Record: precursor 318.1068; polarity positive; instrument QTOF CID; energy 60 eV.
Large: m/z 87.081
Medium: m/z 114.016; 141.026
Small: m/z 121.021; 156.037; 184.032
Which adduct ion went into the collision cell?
[M+H]+
Monoisotopic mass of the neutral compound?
317.0987
Best-matching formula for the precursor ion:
C13H15F3N3O3+
Annotate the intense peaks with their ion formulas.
87.081 C5H11O+
Empirical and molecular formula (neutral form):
C13H14F3N3O3
Calculate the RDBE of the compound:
7
Structure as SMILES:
CCC(C)(OC)c1nc(-c2ccc(C(F)(F)F)[nH]c2=O)no1
